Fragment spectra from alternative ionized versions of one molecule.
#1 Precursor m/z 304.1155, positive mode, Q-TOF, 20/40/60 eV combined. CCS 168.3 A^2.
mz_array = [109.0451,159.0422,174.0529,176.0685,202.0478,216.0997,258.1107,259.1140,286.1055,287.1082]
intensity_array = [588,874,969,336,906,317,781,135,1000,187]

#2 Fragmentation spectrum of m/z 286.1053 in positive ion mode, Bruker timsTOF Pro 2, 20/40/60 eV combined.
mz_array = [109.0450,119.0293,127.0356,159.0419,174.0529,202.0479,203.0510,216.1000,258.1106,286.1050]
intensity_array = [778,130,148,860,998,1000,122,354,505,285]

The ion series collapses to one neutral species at 303.1082 from 304.1155 as [M+H]+; 303.1086 from 286.1053 as [M+H-H2O]+.
1. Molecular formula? C14H16F3NO3
2. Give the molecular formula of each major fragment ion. from the [M+H-H2O]+ precursor, 258.1106 C13H15F3NO+, 216.1000 C11H13F3N+, 202.0479 C9H7F3NO+, 174.0529 C8H7F3N+, 159.0419 C8H6F3+
3. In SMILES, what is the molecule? Cc1ccc(C(F)(F)F)cc1NC(=O)CC(C)(C)C(=O)O
